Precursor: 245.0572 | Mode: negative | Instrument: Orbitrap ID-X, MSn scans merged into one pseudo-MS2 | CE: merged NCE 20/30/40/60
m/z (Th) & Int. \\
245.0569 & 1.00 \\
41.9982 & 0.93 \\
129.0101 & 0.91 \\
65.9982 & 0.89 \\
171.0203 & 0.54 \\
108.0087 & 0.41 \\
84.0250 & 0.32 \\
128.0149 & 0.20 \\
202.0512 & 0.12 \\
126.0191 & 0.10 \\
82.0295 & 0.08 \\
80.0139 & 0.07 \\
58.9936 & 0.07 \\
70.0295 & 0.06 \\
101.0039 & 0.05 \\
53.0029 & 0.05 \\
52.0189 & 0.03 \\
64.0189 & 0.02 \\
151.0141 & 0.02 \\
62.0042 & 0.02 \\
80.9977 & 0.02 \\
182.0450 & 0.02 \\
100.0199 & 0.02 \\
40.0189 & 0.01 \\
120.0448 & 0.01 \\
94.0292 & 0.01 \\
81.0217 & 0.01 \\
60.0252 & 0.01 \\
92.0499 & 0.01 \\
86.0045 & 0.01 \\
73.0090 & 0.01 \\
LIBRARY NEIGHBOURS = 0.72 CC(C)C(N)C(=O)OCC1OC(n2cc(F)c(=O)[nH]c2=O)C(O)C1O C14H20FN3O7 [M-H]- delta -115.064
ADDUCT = [M-H]-
FORMULA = C9H11FN2O5
PRECURSOR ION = C9H10FN2O5-
DIAGNOSTIC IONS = 41.9982 = cyanate
CLASS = Nucleosides, nucleotides, and analogues > 5-deoxyribonucleosides
SMILES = CC1OC(n2cc(F)c(=O)[nH]c2=O)C(O)C1O
NAME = doxifluridine
